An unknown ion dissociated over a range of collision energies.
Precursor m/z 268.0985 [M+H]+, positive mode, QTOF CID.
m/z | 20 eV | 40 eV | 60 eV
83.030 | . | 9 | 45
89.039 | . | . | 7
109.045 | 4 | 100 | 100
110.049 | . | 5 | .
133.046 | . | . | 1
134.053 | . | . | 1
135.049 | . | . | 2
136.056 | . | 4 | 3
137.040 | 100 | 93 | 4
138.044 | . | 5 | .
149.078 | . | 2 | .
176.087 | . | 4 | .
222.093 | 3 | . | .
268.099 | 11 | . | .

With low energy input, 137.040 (C8H6FO+) is the prominent product ion; with high energy input, 109.045 (C7H6F+) is.
- Note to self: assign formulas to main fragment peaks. 137.040 C8H6FO+, 109.045 C7H6F+
- Which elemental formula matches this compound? C13H14FNO4
- In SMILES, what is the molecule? Cc1c(F)cccc1C(=O)NC1(C(=O)O)CCOC1
